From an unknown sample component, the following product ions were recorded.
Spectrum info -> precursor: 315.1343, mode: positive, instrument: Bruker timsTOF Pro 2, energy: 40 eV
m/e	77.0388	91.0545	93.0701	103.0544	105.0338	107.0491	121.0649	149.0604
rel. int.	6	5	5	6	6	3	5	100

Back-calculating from [M+H]+, 315.1343 - 1.0073 yields a neutral mass of 314.1270 Da.
Formula: C17H18N2O4, +1.2 ppm, RDBE 10 (one of 48 candidates at 10 ppm).
Here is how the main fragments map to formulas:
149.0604 C9H9O2+, loss of C8H10N2O2
121.0649 C8H9O+, loss of C9H10N2O3
105.0338 C7H5O+, loss of C10H14N2O3
103.0544 C8H7+, loss of C9H12N2O4
93.0701 C7H9+, loss of C10H10N2O4
91.0545 C7H7+, loss of C10H12N2O4; benzyl/tropylium
77.0388 C6H5+, loss of C11H14N2O4; phenyl
Substructure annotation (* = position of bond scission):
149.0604 *Cc1cccc2c1OCCO2
105.0338 *c1ccc(OC)cc1
77.0388 *c1ccc(*)cc1
In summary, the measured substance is COc1ccc(NC(=O)NCc2cccc3c2OCCO3)cc1, of composition C17H18N2O4.
